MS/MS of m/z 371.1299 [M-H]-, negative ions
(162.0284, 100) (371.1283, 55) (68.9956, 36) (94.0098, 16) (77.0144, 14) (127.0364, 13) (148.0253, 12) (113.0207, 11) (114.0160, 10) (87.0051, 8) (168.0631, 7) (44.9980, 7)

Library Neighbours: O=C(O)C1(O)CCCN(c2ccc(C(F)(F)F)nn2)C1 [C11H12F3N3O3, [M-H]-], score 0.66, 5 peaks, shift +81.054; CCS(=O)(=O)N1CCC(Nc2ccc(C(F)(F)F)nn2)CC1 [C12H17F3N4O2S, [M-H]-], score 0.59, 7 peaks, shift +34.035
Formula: C17H17F5N4
Fragments: 162.0284 C5H3F3N3-, 77.0144 C4HN2-, 68.9956 CF3-
Groups: tertiary amine, benzene ring, piperidine, trifluoromethyl, aryl fluoride
Smiles: Fc1ccc(CN2CCC(Nc3ccc(C(F)(F)F)nn3)CC2)cc1F
Instrument: Orbitrap ID-X
Collision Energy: 45% (normalized)
